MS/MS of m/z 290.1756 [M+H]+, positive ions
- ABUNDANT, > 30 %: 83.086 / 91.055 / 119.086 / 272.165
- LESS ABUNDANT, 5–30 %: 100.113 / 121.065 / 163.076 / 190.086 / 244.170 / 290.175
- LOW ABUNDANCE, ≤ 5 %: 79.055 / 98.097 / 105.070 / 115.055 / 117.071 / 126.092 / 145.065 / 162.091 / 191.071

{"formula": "C17H23NO3", "precursor_ion": "C17H24NO3+", "fragments": "272.165 C17H22NO2+, 244.170 C16H22NO+, 190.086 C11H12NO2+, 121.065 C8H9O+, 119.086 C9H11+, 100.113 C6H14N+, 91.055 C7H7+, 83.086 C6H11+", "neutral_losses": "H2O (water) to 272.165, CH2O2 (formic acid (or H2O + CO)) to 244.170", "groups": "carboxylic acid, amide, benzene ring", "name": "3-(cyclohexylcarbamoyl)-2-methyl-2-phenylpropanoic acid", "smiles": "CC(CC(=O)NC1CCCCC1)(C(=O)O)c1ccccc1", "instrument": "Bruker timsTOF Pro 2", "collision_energy": "stepped 20/40/60 eV", "ccs": "167.1"}
